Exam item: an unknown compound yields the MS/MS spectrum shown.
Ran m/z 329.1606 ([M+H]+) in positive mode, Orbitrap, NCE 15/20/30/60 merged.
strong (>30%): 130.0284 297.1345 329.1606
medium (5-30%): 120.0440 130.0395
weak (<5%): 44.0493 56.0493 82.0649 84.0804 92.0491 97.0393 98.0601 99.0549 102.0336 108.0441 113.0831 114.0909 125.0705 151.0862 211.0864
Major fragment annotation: 297.1345 C16H17N4O2+, 130.0395 C7H4N3+, 130.0284 C8H4NO+, 120.0440 C7H6NO+, 97.0393 C4H5N2O+. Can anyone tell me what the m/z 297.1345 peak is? C16H17N4O2+. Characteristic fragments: 84.0804 = tetrahydropyridinium (piperidine type). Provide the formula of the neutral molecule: C17H20N4O3. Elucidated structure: COCCN1C(=O)NC2CN(C(=O)c3cccc(C#N)c3)CCC21.
